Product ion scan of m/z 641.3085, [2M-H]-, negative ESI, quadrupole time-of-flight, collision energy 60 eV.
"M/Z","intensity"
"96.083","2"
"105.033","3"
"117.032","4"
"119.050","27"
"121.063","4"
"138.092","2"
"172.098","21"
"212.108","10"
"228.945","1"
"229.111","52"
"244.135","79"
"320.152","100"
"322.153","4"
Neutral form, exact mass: 321.1576. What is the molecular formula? C17H23NO5. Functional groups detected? carboxylic acid, amide, methoxy, benzene ring, piperidine. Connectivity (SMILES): COCC1(C(=O)O)CCN(C(=O)C(OC)c2ccccc2)CC1.
